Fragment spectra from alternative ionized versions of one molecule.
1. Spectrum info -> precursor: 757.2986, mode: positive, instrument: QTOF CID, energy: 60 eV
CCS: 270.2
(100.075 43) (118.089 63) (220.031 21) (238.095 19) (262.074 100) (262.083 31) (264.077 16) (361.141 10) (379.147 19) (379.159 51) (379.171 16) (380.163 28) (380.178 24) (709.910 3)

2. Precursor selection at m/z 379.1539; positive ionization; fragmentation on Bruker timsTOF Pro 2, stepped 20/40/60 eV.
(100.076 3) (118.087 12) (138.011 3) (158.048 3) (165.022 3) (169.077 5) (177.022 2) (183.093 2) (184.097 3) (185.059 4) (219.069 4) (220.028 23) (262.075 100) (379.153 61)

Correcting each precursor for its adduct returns 378.1457 from 757.2986 as [2M+H]+; 378.1466 from 379.1539 as [M+H]+.
Question: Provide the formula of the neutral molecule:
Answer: C18H23ClN4O3
Question: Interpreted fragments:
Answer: from the [M+H]+ precursor, 262.075 C13H13ClN3O+; 220.028 C10H7ClN3O+; 219.069 C12H12ClN2+; 169.077 C11H9N2+; 118.087 C5H12NO2+
Question: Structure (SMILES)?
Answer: C1C(O)CC(CO)N1C(=O)Nc1cnn(-c2ccccc2Cl)c1C(C)C
